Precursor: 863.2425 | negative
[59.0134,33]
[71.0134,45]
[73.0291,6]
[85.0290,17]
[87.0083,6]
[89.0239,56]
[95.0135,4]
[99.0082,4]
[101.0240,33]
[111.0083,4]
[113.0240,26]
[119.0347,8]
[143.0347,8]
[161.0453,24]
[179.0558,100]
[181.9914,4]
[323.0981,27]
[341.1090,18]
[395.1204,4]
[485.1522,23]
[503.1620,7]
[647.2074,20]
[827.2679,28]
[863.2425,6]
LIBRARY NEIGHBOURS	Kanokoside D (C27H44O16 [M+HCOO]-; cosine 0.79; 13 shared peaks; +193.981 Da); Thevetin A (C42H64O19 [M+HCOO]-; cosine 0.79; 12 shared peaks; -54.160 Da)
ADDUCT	[M+Cl]-
FORMULA	C30H52O26
FRAGMENTS	827.2679 C30H51O26-; 323.0981 C12H19O10-; 179.0558 C6H11O6-; 113.0240 C5H5O3-; 101.0240 C4H5O3-; 89.0239 C3H5O3-; 71.0134 C3H3O2-; 59.0134 C2H3O2-
CLASS	Organic oxygen compounds > Organooxygen compounds > Carbohydrates and carbohydrate conjugates
NP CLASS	Carbohydrates / Saccharides / Polysaccharides
SMILES	OCC1OC(OC2(COC3(COC4(COC5(CO)OC(CO)C(O)C5O)OC(CO)C(O)C4O)OC(CO)C(O)C3O)OC(CO)C(O)C2O)C(O)C(O)C1O
NAME	1F-Fructofuranosylnystose
REPORTED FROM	Saussurea costus, Allium cepa
INSTRUMENT	Orbitrap ID-X
COLLISION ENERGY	merged NCE 20/30/60
